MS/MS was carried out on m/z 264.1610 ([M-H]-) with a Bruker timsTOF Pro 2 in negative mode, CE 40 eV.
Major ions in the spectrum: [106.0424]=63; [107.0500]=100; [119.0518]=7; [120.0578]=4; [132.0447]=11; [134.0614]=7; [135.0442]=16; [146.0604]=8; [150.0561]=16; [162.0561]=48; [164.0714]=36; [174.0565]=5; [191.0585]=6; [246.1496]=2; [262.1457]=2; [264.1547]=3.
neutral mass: 265.1678
candidate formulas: C15H23NO3 (+1.8 ppm), C12H24FNO4 (-2.5 ppm), C13H25F2NS (+2.6 ppm), C9H24N5O2P (+5.7 ppm); 8 CHNOPSFCl formulas within 10 ppm
formula: C15H23NO3
precursor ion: C15H22NO3-
fragments: 164.0714 C9H10NO2-, 162.0561 C9H8NO2-, 150.0561 C8H8NO2-, 146.0604 C9H8NO-, 135.0442 C8H7O2-, 132.0447 C8H6NO-, 107.0500 C7H7O-, 106.0424 C7H6O-
smiles: CCC(CC)C(O)CNC(=O)c1ccc(C)c(O)c1
name: N-(3-ethyl-2-hydroxypentyl)-3-hydroxy-4-methylbenzamide
